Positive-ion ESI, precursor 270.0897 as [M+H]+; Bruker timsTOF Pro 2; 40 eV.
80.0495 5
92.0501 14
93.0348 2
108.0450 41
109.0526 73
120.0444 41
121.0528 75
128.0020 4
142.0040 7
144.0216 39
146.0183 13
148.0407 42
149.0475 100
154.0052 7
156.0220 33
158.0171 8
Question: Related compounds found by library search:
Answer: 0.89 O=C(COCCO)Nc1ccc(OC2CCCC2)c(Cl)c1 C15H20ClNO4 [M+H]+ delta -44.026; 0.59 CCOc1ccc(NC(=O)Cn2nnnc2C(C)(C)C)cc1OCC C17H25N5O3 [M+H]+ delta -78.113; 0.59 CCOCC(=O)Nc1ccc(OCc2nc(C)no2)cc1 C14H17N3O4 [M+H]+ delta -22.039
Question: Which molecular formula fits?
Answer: C13H16ClNO3
Question: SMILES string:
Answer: O=C(CO)Nc1ccc(OC2CCCC2)c(Cl)c1
